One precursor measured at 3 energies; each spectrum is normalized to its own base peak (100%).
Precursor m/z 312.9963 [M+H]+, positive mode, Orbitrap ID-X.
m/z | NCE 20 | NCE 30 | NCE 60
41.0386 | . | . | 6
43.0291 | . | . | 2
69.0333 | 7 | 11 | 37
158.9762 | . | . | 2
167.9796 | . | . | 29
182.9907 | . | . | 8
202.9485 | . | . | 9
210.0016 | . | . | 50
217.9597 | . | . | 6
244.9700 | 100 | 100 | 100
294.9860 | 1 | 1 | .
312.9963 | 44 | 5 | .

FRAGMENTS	244.9700 C9H7Cl2N2S+; 69.0333 C4H5O+
FORMULA	C13H10Cl2N2OS
SMILES	O=C(Nc1nc(-c2ccc(Cl)c(Cl)c2)cs1)C1CC1
NAME	N-[4-(3,4-dichlorophenyl)-1,3-thiazol-2-yl]cyclopropanecarboxamide
